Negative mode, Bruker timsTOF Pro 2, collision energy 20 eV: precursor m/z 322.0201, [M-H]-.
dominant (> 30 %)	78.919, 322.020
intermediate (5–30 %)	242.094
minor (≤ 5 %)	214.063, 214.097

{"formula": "C13H14BrN3O2", "fragments": "242.094 C13H12N3O2-, 78.919 Br-", "smiles": "Cc1oc(Br)cc1C(=O)Nc1ccnn1C1CCC1", "name": "5-bromo-N-(1-cyclobutyl-1H-pyrazol-5-yl)-2-methylfuran-3-carboxamide"}
